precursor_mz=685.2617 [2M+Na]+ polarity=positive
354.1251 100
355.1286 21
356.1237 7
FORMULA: C17H21N3O2S
RDBE: 9
INSTRUMENT: Bruker timsTOF Pro 2
COLLISION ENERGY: 20 eV
CCS: 244.2
